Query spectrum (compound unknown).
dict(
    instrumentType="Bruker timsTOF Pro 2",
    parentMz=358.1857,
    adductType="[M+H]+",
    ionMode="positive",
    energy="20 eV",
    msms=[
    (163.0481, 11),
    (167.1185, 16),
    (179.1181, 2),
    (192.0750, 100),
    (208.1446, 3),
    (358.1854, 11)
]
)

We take [M+H]+, so the intact neutral weighs 358.1857 - 1.0073 = 357.1784 Da.
Of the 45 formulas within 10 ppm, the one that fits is C16H22F3N5O (+2.2 ppm, RDBE 7).
Product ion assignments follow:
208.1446 C11H18N3O+, loss of C5H5F3N2
192.0750 C7H9F3N3+, loss of C9H14N2O
167.1185 C9H15N2O+, loss of C7H8F3N3
163.0481 C6H6F3N2+, loss of C10H17N3O
Each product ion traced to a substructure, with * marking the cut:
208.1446 *CNCC1CCOC1c1ccnn1CC
192.0750 *CNCc1nccn1CC(F)(F)F
167.1185 *C1CCOC1c1ccnn1CC
163.0481 *Cc1nccn1CC(F)(F)F
Everything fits CCn1nccc1C1OCCC1CNCc1nccn1CC(F)(F)F, a C16H22F3N5O molecule.
